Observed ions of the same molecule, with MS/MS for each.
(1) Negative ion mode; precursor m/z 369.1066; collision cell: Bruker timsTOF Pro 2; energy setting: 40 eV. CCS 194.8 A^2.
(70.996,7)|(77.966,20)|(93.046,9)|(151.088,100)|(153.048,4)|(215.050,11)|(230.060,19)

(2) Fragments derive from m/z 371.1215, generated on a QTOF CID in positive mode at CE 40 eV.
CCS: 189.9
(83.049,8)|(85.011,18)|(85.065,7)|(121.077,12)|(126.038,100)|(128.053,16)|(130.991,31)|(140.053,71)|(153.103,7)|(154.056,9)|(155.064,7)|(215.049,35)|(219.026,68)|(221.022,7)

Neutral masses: 370.1139 from 369.1066 as [M-H]-; 370.1142 from 371.1215 as [M+H]+.
Q: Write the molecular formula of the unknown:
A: C15H22N4O3S2
Q: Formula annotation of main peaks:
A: from the [M-H]- precursor, 230.060 C8H12N3O3S-; 215.050 C8H11N2O3S-; 151.088 C8H11N2O-; 93.046 C5H5N2-; 77.966 NO2S-
Q: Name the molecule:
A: N-[2-(2-ethyl-1,3-thiazol-4-yl)ethyl]-1-(oxan-4-yl)-1H-pyrazole-4-sulfonamide
Q: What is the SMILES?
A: CCc1nc(CCNS(=O)(=O)c2cnn(C3CCOCC3)c2)cs1
